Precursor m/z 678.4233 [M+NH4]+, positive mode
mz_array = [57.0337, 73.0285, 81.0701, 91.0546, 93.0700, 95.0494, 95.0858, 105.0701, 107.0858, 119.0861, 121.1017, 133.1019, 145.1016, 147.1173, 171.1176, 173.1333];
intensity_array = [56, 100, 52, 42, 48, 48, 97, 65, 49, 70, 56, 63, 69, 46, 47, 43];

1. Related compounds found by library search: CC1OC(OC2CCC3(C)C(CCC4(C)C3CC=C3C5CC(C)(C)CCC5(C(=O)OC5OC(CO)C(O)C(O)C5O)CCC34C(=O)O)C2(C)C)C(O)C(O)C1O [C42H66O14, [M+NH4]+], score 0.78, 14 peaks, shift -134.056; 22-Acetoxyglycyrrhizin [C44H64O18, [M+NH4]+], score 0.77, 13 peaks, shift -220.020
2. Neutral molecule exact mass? 660.3873
3. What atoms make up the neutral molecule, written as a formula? C37H56O10
4. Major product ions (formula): 145.1016 C11H13+; 133.1019 C10H13+; 121.1017 C9H13+; 119.0861 C9H11+; 105.0701 C8H9+; 95.0858 C7H11+; 73.0285 C3H5O2+; 57.0337 C3H5O+
5. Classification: Lipids and lipid-like molecules > Steroids and steroid derivatives > Cycloartanols and derivatives
6. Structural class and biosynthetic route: Terpenoids; Triterpenoids; Cycloartane triterpenoids
7. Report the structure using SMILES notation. CC(=O)OC1CC23CC24CCC(OC2OCC(O)C(O)C2O)C(C)(C)C4CCC3C2(C)CC3OC4(CC(C)C3C12C)OCC1(C)OC14
8. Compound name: 26-Deoxyactein
9. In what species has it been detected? Actaea racemosa, Actaea cimicifuga, Actaea elata, Actaea yunnanensis and others
10. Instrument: Orbitrap ID-X
11. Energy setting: 60% (normalized)
